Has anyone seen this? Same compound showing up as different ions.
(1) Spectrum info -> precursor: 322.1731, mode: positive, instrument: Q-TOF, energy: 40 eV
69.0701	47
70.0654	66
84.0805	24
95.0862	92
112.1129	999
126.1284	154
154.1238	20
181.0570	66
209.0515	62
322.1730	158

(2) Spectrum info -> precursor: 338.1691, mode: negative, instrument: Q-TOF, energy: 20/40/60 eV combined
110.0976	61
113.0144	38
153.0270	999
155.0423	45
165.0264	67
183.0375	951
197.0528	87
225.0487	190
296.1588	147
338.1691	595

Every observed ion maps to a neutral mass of 339.1764 from 322.1731 as [M+H-H2O]+, 339.1764 from 338.1691 as [M-H]-.
formula: C17H23F2N3O2
fragments: from the [M+H-H2O]+ precursor, 181.0570 C9H7F2N2+, 126.1284 C8H16N+, 112.1129 C7H14N+, 95.0862 C7H11+, 70.0654 C4H8N+
smiles: CC(=O)Nc1cc(F)c(F)cc1NCC(=O)N1C(C)CCCC1C
